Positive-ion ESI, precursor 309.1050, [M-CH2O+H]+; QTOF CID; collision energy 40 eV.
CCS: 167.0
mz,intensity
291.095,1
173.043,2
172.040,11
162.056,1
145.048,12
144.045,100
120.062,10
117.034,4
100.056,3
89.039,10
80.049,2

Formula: C16H16F2N2O4
Rdbe: 9
Smiles: CC(NC(=O)c1noc2c1COCC2)c1ccc(OC(F)F)cc1
Name: N-{1-[4-(difluoromethoxy)phenyl]ethyl}-4H,6H,7H-pyrano[3,4-d][1,2]oxazole-3-carboxamide
